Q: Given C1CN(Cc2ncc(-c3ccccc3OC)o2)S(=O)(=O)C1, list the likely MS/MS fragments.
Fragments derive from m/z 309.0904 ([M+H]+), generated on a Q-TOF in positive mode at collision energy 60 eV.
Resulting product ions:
S [30-100%]:
77.0391, 79.0548, 103.0549, 105.0705, 135.0450
M [5-30%]:
92.0259, 118.0418, 133.0653
W [0-5%]:
90.0469, 91.0543, 115.0553, 120.0213
